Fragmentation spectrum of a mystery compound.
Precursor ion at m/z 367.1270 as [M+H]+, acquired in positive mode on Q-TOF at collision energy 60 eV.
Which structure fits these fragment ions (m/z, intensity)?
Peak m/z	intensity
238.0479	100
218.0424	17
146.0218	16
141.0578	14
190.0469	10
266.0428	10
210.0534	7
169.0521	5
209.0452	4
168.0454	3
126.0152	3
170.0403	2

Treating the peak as [M+H]+ leaves a neutral of 367.1270 - 1.0073 = 366.1197 Da.
Accurate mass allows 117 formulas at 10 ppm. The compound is C18H17F3N2O3 (+1.6 ppm, 10 rings plus double bonds).
Reading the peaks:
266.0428 C13H7F3NO2+, loss of C5H11NO
238.0479 C12H7F3NO+, loss of C6H11NO2
210.0534 C11H7F3N+, loss of C7H11NO3
209.0452 C11H6F3N+, loss of C7H12NO3
169.0521 C11H7NO+, loss of C7H11F3NO2
146.0218 C6H3F3N+, loss of C12H15NO3
141.0578 C10H7N+, loss of C8H11F3NO3
Assign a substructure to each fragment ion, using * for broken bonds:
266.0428 *C(=O)c1ccc(Oc2ccc(C(F)(F)F)cn2)cc1
238.0479 *c1ccc(Oc2ccc(C(F)(F)F)cn2)cc1
169.0521 *c1ccc(Oc2ccc(*)cn2)cc1
146.0218 *c1ccc(C(F)(F)F)cn1
It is N-(oxan-4-yl)-4-{[5-(trifluoromethyl)pyridin-2-yl]oxy}benzamide, C18H17F3N2O3; SMILES string O=C(NC1CCOCC1)c1ccc(Oc2ccc(C(F)(F)F)cn2)cc1.
